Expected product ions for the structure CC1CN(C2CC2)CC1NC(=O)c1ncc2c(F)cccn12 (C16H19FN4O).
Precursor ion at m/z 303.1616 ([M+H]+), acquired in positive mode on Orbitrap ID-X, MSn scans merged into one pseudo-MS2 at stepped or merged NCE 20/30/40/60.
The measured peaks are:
41.039 (9, C3H5+), 42.034 (10, C2H4N+), 55.054 (8, C4H7+), 57.013 (19), 70.065 (8, C4H8N+), 83.029 (30), 94.065 (23, C6H8N+), 110.040 (11), 124.112 (65, C8H14N+), 125.071 (10, C6H9N2O+), 128.051 (44), 137.051 (55, C7H6FN2+), 167.118 (100, C9H15N2O+), 177.082 (36), 303.161 (27, C16H20FN4O+)
